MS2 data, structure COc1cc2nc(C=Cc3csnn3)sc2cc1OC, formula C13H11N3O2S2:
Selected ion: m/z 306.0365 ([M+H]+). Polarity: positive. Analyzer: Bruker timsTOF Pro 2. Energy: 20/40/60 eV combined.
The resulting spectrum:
Intense (>30%)	261.9990 / 278.0310
Moderate (5-30%)	125.0060 / 184.0215 / 189.0247 [C10H7NOS+] / 190.0320 [C10H8NOS+] / 202.0331 [C11H8NOS+] / 203.9953 / 204.9998 / 215.9931 / 218.0267 [C11H8NO2S+] / 230.0275 / 234.0058 / 245.0516 / 280.0281
CCS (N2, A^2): 170.1
